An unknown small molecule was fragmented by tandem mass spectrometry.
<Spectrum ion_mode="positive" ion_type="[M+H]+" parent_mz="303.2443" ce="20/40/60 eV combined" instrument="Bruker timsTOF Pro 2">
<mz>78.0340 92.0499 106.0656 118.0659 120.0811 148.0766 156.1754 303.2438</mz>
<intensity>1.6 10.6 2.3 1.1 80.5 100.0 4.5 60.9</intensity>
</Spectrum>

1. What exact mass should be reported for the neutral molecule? 302.2358
2. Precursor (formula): C19H31N2O+
3. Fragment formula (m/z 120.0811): C8H10N+
4. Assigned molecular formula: C19H30N2O
5. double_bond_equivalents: 6
6. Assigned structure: CC(C)(C)C1CCCN(C(=O)CCCc2ccccn2)CC1
